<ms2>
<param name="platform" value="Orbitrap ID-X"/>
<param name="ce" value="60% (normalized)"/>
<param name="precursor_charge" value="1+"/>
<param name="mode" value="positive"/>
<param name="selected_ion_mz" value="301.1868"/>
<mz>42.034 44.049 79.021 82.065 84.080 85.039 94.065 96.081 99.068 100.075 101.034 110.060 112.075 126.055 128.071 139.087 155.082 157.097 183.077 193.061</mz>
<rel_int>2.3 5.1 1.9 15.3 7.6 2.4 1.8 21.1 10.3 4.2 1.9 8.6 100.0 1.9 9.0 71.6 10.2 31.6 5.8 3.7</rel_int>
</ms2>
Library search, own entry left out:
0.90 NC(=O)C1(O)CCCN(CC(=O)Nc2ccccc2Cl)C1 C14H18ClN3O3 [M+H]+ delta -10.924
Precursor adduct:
[M+H]+
Molecular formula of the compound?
C13H24N4O4
To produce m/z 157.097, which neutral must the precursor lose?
C6H12N2O2
In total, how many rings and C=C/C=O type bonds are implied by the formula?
4
Structure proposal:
CCCCNC(=O)NC(=O)CN1CCCC(O)(C(N)=O)C1
Assigned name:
1-{2-[(butylcarbamoyl)amino]-2-oxoethyl}-3-hydroxypiperidine-3-carboxamide
